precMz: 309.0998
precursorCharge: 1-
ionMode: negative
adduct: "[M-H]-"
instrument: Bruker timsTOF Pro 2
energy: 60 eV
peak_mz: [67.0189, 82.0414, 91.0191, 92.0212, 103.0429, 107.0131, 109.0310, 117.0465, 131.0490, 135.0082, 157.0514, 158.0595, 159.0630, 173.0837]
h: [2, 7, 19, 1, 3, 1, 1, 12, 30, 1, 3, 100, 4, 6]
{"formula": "C16H14N4O3", "smiles": "c1c(NC(=O)c2ccc(O)cc2O)cccc1-c1ncn(C)n1"}
